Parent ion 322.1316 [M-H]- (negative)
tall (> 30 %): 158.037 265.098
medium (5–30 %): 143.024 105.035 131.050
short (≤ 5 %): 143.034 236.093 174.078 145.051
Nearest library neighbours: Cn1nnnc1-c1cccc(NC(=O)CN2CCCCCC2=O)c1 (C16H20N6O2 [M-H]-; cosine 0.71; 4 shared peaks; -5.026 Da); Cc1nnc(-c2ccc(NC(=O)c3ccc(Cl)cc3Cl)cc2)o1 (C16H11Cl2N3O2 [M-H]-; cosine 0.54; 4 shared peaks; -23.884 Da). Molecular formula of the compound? C17H17N5O2. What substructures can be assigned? amide, methoxy, benzene ring. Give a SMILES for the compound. COC(C(=O)Nc1cccc(-c2nnnn2C)c1)c1ccccc1. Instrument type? Bruker timsTOF Pro 2. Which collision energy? 40 eV. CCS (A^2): 180.5.
